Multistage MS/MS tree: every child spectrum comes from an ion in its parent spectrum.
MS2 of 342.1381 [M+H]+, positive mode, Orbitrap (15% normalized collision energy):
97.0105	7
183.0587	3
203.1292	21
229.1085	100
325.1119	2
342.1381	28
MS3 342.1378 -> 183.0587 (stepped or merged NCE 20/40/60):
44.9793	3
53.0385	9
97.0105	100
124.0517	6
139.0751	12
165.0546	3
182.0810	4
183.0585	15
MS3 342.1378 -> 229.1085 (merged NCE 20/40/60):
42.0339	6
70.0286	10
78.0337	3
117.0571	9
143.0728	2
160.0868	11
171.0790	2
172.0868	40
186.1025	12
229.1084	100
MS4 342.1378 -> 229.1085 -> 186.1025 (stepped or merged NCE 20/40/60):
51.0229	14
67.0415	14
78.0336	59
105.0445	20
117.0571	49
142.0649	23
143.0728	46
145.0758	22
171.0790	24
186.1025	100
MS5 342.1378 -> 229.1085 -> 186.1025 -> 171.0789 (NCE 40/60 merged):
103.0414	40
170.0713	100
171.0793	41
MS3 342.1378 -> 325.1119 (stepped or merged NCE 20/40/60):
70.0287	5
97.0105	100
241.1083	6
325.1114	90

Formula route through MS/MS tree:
C17H20N5OS+ -(C9H9N3)-> C8H11N2OS+
C17H20N5OS+ -(C5H7NS)-> C12H13N4O+ -(CHNO)-> C11H12N3+ -(CH3)-> C10H9N3+
C17H20N5OS+ -(H3N)-> C17H17N4OS+
1. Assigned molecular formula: C17H19N5OS
2. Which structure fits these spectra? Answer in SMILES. c1cncc(-c2cc(C)n(CCNC(=O)NCc3cccs3)n2)c1
